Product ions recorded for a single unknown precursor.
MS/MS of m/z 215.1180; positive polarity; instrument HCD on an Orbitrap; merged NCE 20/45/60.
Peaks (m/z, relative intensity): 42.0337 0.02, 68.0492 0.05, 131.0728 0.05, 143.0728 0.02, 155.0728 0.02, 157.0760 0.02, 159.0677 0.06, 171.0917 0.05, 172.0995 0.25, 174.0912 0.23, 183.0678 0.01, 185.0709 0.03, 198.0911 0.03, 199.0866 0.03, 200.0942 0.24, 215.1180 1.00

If [M+H]+ is correct, the neutral compound is 215.1180 - 1.0073 = 214.1107 Da.
My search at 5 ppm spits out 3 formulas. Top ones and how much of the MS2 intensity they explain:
C13H14N2O +0.5 ppm, 100%
C5H16ClFN6 -0.8 ppm, 30%
C10H15FN2O2 -4.8 ppm, 7%
Discriminating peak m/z 172.0995: C13H14N2O explains as C11H12N2+; C5H16ClFN6 has no candidate.
Note: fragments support C13H14N2O best. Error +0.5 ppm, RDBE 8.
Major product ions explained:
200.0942 C12H12N2O+, loss of a methyl radical (CH3)
174.0912 C11H12NO+, loss of acetonitrile (C2H3N)
172.0995 C11H12N2+, loss of C2H3O
159.0677 C10H9NO+, loss of C3H6N
131.0728 C9H9N+, loss of C4H6NO
Annotated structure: harmaline (C13H14N2O), COc1ccc2c3c([nH]c2c1)C(C)=NCC3
Class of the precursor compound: Alkaloids and derivatives > Harmala alkaloids
What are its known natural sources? Peganum harmala, Banisteriopsis caapi and 23 more
